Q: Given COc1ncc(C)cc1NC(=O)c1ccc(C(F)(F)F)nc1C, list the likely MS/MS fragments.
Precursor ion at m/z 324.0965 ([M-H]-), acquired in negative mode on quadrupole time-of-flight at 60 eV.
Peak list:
mz:160.0380; intensity:100; assignment:C7H5F3N- | mz:68.9958; intensity:49; assignment:CF3- | mz:149.0357; intensity:48; assignment:C7H5N2O2- | mz:185.0336; intensity:30; assignment:C8H4F3N2- | mz:140.0312; intensity:14; assignment:C7H4F2N- | mz:133.0405; intensity:10; assignment:C7H5N2O- | mz:122.0488; intensity:5; assignment:C6H6N2O- | mz:90.0349; intensity:4; assignment:C6H4N- | mz:108.0461; intensity:4 | mz:265.0613; intensity:4; assignment:C13H8F3N2O- | mz:89.0147; intensity:3 | mz:105.0448; intensity:3; assignment:C6H5N2- | mz:226.0450; intensity:2 | mz:93.0476; intensity:2 | mz:121.0426; intensity:2 | mz:250.0332; intensity:2 | mz:223.0501; intensity:2; assignment:C13H7N2O2-
